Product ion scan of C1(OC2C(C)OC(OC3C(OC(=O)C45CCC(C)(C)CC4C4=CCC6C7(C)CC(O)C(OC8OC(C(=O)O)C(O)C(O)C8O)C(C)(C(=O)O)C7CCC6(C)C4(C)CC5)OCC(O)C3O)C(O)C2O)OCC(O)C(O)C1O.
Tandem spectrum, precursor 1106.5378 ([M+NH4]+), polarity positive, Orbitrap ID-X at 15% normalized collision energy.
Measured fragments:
| m/z | rel. int. | ion |
|---|---|---|
| 97.0284 | 15 | C5H5O2+ |
| 111.0438 | 29 |  |
| 115.0385 | 14 | C5H7O3+ |
| 225.0761 | 30 |  |
| 243.0867 | 23 | C11H15O6+ |
| 261.0968 | 13 | C11H17O7+ |
| 279.1076 | 74 | C11H19O8+ |
| 439.3224 | 14 |  |
| 457.3312 | 100 |  |
| 503.3365 | 26 |  |
